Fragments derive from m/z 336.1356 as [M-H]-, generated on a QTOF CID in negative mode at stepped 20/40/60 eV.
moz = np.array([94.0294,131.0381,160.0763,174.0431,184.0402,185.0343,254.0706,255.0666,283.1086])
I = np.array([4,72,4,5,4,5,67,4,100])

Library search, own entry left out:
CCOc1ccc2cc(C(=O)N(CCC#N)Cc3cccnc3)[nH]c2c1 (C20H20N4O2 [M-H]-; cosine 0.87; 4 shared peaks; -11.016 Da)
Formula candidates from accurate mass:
C19H19N3O3 (+0.7 ppm), C12H25ClN5O2P (-1.7 ppm), C16H20FN3O4 (-2.7 ppm), C13H24ClN3O5 (+7.2 ppm), C14H25FNO5P (-7.6 ppm); 50 CHNOPSFCl formulas within 10 ppm
What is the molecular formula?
C19H19N3O3
Compound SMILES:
CCOc1ccc2cc(C(=O)N(CCC#N)Cc3ccco3)[nH]c2c1
